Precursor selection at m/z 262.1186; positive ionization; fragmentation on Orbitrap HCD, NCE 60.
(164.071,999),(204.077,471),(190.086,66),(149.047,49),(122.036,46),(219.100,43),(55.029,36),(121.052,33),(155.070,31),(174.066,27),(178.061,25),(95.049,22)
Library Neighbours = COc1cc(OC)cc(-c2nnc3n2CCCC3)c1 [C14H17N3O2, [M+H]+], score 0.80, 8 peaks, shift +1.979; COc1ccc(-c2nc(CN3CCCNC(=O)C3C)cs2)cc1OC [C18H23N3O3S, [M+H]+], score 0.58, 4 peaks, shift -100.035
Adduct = [M+H]+
Neutral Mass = 261.1113
Formula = C13H15N3O3
Precursor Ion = C13H16N3O3+
Groups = methoxy; benzene ring
Smiles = COc1cc(OC)cc(-c2nnc3n2CCOC3)c1
